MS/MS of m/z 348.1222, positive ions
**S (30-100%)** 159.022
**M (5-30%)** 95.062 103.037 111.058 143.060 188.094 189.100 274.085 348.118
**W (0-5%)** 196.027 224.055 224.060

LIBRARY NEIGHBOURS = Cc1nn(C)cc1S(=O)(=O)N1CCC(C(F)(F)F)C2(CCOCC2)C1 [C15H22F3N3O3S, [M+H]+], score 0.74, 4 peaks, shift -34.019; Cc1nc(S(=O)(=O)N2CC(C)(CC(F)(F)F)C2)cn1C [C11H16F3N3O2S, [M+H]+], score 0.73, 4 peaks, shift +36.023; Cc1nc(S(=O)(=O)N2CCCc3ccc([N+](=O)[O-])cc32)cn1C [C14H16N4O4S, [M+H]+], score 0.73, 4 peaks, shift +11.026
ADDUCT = [M+H]+
FORMULA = C13H21N3O6S
FRAGMENTS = 274.085 C10H16N3O4S+; 224.060 C7H14NO5S+; 189.100 C8H15NO4+; 159.022 C5H7N2O2S+; 95.062 C5H7N2+
SMILES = CCOC(=O)C(C(=O)OCC)N(C)S(=O)(=O)c1cnn(C)c1C
INSTRUMENT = Bruker timsTOF Pro 2
COLLISION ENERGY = 20/40/60 eV combined
CCS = 172.1
